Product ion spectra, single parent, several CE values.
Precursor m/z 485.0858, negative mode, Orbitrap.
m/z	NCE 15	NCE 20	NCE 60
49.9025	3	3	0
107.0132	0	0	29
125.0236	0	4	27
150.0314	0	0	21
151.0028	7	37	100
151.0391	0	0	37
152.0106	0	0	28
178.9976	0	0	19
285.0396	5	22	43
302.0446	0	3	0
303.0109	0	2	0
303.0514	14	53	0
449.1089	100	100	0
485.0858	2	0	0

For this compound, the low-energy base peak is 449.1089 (C21H21O11-) and the high-energy base peak is 151.0028 (C7H3O4-).
1. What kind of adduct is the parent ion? [M+Cl]-
2. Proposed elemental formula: C21H22O11
3. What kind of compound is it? Flavonoid glycosides
4. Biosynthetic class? Shikimates and Phenylpropanoids > Flavonoids > Dihydroflavonols
5. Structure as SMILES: CC1OC(OC2C(=O)c3c(O)cc(O)cc3OC2c2ccc(O)c(O)c2)C(O)C(O)C1O
6. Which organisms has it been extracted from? Smilax glabra, Vitis vinifera, Hypericum perforatum, Engelhardia roxburghiana and 18 more
